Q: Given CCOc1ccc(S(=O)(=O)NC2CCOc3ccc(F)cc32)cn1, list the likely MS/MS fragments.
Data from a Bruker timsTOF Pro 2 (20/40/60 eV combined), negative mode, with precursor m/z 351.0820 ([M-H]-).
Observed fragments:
m/z: 76.0184,93.0210,94.0284,111.0243,122.0610,136.0201,186.0231,259.0883,323.0510,351.0824
height: 11,5,4,5,83,6,90,8,100,94
ion: C5H2N-,-,C5H4NO-,C9H3-,C7H8NO-,C7H3FNO-,C7H8NO3S-,-,C14H12FN2O4S-,C16H16FN2O4S-
